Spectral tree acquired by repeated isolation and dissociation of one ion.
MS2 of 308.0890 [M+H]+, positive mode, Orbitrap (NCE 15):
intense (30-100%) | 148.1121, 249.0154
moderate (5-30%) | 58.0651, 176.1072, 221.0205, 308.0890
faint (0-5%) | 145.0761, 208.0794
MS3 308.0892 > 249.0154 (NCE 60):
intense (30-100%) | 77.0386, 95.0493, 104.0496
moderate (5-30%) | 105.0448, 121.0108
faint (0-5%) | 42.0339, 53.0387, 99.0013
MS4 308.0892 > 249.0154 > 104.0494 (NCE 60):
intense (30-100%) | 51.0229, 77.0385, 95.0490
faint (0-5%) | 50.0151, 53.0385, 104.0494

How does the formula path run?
C14H18N3OS2+ -(C3H9N)-> C11H9N2OS2+ -(C4H3NOS2)-> C7H6N+
Suggest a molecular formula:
C14H17N3OS2
Structure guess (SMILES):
Cc1nnc(SC(C(=O)NC(C)C)c2ccccc2)s1
